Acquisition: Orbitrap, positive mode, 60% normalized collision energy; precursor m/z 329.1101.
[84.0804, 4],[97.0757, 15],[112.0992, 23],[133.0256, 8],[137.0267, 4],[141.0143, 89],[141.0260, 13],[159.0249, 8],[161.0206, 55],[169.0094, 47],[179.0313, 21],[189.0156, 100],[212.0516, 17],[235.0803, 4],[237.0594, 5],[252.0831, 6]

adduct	[M+H]+
neutral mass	328.1035
formula	C15H15F3N2O3
fragments	189.0156 C8H4F3O2+, 169.0094 C8H3F2O2+, 161.0206 C7H4F3O+, 141.0143 C7H3F2O+, 112.0992 C6H12N2+
smiles	O=C(c1cc(O)ccc1C(F)(F)F)N1CCN(C2CC2)C(=O)C1
